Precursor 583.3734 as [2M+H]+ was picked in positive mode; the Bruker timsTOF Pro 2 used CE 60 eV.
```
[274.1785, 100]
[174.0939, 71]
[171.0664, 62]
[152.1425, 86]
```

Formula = C17H25NO3
Groups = amide; alcohol; pyrrolidine; furan
Name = 2-[1-(2,4-dimethylfuran-3-carbonyl)pyrrolidin-2-yl]cyclohexan-1-ol
Smiles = Cc1coc(C)c1C(=O)N1CCCC1C1CCCCC1O
